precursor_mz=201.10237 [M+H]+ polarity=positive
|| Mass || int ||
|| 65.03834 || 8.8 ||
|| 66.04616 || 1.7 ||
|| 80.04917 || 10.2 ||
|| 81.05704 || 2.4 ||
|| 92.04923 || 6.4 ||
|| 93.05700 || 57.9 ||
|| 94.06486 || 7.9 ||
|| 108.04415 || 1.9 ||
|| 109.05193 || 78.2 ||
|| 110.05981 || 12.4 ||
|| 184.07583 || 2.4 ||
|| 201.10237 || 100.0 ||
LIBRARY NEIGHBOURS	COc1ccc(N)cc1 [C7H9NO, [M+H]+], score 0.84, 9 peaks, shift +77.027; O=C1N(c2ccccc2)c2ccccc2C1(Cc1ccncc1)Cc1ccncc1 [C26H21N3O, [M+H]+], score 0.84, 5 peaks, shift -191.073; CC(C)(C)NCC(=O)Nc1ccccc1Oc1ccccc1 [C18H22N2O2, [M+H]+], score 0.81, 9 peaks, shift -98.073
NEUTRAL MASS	200.0950
FORMULA	C12H12N2O
SMILES	Oc1ccccc1NCc1ccccn1
INSTRUMENT	Orbitrap ID-X
COLLISION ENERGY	merged NCE 20/30/60
